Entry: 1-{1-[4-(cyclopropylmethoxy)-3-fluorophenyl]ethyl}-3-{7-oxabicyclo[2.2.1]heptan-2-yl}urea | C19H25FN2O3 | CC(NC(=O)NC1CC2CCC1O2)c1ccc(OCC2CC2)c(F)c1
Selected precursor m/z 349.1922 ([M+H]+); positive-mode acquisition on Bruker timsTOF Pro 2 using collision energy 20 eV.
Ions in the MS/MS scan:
M/Z: 97.065,114.092,139.056,157.098,183.113,193.103,349.193
RelativeIntensity: 38,1000,271,69,30,545,179
Ion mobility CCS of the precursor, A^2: 188.2
